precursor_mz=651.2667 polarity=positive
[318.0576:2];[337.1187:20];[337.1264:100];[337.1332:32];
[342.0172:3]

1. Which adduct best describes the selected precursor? [2M+Na]+
2. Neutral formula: C16H18N4O3
3. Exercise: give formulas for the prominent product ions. 337.1264 C16H18N4NaO3+
4. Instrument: Bruker timsTOF Pro 2
5. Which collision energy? 40 eV
6. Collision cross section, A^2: 234.8
